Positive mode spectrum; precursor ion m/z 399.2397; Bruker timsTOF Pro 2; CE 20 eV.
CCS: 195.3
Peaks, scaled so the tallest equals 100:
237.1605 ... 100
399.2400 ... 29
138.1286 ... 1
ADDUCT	[M+H]+
CANDIDATE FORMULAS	C22H30N4O3 (+1.6 ppm), C21H34O7 (+4.9 ppm), C19H40ClO4P (-7.2 ppm); 60 CHNOPSFCl formulas within 10 ppm
FORMULA	C22H30N4O3
SMILES	CCOc1ccc(-c2noc(CCC(=O)N3CCC4(CCNCC4)CC3)n2)cc1
